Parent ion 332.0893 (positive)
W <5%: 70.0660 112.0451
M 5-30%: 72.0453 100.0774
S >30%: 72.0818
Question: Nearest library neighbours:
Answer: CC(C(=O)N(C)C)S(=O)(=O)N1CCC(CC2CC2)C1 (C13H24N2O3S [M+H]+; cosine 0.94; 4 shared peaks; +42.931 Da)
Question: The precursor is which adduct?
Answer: [M+H]+
Question: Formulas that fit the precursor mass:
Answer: C10H16F3N3O4S (+2.0 ppm), C11H12F3N7S (-2.0 ppm), C9H14FN9S2 (+6.8 ppm); 70 CHNOPSFCl formulas within 10 ppm
Question: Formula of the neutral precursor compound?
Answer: C10H16F3N3O4S
Question: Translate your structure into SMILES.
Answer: N1(CC(F)(F)F)CN(S(=O)(=O)C(C)C(=O)N(C)C)CC1=O
Question: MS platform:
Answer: Bruker timsTOF Pro 2
Question: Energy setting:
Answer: 60 eV
Question: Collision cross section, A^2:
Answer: 159.2
